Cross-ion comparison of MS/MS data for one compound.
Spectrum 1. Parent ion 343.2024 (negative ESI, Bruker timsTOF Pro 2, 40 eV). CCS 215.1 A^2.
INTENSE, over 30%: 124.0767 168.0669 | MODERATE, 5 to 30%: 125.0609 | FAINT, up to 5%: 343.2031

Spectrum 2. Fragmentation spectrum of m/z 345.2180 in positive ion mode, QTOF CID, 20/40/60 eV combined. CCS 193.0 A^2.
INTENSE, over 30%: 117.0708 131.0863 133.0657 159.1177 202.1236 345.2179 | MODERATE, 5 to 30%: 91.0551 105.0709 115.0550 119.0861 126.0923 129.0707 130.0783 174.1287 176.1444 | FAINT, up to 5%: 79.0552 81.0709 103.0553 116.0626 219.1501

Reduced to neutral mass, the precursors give 344.2097 from 343.2024 as [M-H]-, 344.2107 from 345.2180 as [M+H]+.
- Which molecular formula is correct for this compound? C20H28N2O3
- Assign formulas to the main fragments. from the [M-H]- precursor, 168.0669 C8H10NO3-, 125.0609 C7H9O2-, 124.0767 C7H10NO-
- Write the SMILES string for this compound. CCc1ccc(C2CCN(C(=O)NC3CCC(C(=O)O)CC3)C2)cc1
